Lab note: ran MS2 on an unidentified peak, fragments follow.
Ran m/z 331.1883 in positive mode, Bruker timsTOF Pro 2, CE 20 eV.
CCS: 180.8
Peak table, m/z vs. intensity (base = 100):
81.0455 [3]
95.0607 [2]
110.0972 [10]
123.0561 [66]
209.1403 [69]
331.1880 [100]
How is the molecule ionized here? [M+H]+
Neutral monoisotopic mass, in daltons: 330.1804
m/z 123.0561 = C6H7N2O+
Composition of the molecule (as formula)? C16H22N6O2
Groups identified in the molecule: amide; pyrrolidine; imidazole
Best-matching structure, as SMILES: Cn1c(C2C(C3CC3)CCN2C(=O)CCc2c[nH]cn2)n[nH]c1=O
